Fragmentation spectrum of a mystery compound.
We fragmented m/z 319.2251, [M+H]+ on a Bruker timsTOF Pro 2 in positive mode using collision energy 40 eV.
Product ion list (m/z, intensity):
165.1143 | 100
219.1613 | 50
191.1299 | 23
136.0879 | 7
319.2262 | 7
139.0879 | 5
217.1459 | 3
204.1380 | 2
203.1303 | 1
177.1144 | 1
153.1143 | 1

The [M+H]+ assignment implies a neutral mass of 319.2251 - 1.0073 = 318.2178 Da.
Formula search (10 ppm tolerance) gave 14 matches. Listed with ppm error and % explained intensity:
C13H27FN6O2 -0.4 ppm, 99%
C16H26N6O +3.2 ppm, 100%
C17H31FO4 -8.8 ppm, 40%
Rather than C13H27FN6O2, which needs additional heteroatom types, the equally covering C16H26N6O is selected (+3.2 ppm, RDBE 7).
Assign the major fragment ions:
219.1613 C12H19N4+, loss of C4H8N2O
217.1459 C12H17N4+, loss of C4H10N2O
191.1299 C10H15N4+, loss of C6H12N2O
165.1143 C8H13N4+, loss of C8H14N2O
139.0879 C7H11N2O+, loss of C9H16N4
136.0879 C7H10N3+, loss of C9H17N3O
Product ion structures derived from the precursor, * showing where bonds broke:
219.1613 *C1CCN(c2nc(C)cc(N(C)C)n2)CC1
217.1459 *C1CCN(c2nc(C)cc(N(C)C)n2)CC1
136.0879 *c1nc(C)cc(N(C)C)n1
What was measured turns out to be Cc1cc(N(C)C)nc(N2CCC(N3CCN(C)C3=O)CC2)n1, i.e. C16H26N6O.
